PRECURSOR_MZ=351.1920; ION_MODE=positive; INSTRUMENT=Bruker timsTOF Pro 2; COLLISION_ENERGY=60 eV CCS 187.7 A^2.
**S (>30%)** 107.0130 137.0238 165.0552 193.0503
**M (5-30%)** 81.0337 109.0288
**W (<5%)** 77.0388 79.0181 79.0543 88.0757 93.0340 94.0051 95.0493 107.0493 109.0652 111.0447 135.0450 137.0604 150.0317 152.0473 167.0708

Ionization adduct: [M+H]+
Best-matching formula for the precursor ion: C18H27N2O5+
Empirical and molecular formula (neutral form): C18H26N2O5
What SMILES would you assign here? COc1cc(C(=O)NCC(C)(C)N2CCOCC2)cc2c1OCCO2
